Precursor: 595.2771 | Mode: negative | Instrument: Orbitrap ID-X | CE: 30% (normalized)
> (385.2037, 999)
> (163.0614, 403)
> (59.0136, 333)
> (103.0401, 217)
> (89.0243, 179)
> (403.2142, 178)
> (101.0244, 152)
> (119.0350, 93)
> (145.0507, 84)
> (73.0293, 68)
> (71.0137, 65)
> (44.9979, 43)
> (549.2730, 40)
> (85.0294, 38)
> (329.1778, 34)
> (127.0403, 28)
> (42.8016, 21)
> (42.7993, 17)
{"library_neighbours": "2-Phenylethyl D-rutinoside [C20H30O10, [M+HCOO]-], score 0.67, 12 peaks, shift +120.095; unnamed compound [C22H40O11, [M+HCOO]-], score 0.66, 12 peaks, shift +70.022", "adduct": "[M+HCOO]-", "candidate_formulas": "C29H42O10 (+2.0 ppm), C19H39F4N8O4P (+3.8 ppm), C22H45ClF2N4O5S (+3.9 ppm); 158 CHNOPSFCl formulas within 5 ppm", "formula": "C29H42O10", "diagnostic_ions": "59.0136 = acetate or sugar cross-ring ion", "class": "Lipids and lipid-like molecules / Steroids and steroid derivatives", "groups": "lactone; aldehyde; alcohol; glycoside; steroid-type tetracycle", "smiles": "CC1OC(OC2CCC3(C=O)C4CCC5(C)C(C6=CC(=O)OC6)CCC5(O)C4CCC3(O)C2)C(O)C(O)C1O", "name": "Convallatoxin", "reported_from": "Convallaria majalis, Antiaris toxicaria, Streblus asper, Convallaria keiskei"}
